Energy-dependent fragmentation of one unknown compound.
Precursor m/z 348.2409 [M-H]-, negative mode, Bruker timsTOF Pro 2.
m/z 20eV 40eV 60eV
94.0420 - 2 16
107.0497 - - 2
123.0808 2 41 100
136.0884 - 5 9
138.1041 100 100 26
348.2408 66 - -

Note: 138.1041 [C7H12N3-] is the top peak at low CE, replaced by 123.0808 [C8H11O-] once the energy is high.
Annotate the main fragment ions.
138.1041 C7H12N3-, 123.0808 C8H11O-, 94.0420 C4H4N3-
Formula:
C18H31N5O2
Predicted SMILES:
CCCc1cc(NC(=O)NC2CCN(CC3CCOC3)CC2)n(C)n1
So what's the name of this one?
3-(1-methyl-3-propyl-1H-pyrazol-5-yl)-1-{1-[(oxolan-3-yl)methyl]piperidin-4-yl}urea
